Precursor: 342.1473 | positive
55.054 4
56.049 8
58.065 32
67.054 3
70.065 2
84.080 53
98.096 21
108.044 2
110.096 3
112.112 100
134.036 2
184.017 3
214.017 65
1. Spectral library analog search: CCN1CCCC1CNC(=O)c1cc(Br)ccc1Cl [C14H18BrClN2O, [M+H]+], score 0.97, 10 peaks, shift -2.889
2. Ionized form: [M+H]+
3. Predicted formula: C15H23N3O4S
4. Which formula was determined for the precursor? C15H24N3O4S+
5. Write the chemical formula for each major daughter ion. 214.017 C8H8NO4S+, 112.112 C7H14N+, 110.096 C7H12N+, 98.096 C6H12N+, 84.080 C5H10N+, 58.065 C3H8N+, 56.049 C3H6N+, 55.054 C4H7+
6. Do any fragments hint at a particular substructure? 70.065 = pyrrolinium (proline/pyrrolidine immonium)
7. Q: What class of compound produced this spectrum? Benzenesulfonamides
8. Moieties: amide, methoxy, tertiary amine, sulfonamide, benzene ring, pyrrolidine
9. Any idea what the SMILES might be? CCN1CCCC1CNC(=O)c1cc(S(N)(=O)=O)ccc1OC
10. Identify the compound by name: Levosulpiride
11. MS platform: Orbitrap ID-X
12. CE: NCE 60%
